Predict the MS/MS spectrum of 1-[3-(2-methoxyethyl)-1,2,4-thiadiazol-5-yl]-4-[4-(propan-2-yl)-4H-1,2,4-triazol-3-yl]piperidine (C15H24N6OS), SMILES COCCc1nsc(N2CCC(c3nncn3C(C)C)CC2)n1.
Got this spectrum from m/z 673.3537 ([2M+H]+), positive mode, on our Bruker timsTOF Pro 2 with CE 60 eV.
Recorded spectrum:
| m/z | rel. int. |
|---|---|
| 193.148 | 5 |
| 263.108 | 33 |
| 295.130 | 56 |
| 295.134 | 25 |
| 297.146 | 4 |
| 337.181 | 100 |
Ion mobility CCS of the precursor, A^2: 244.9
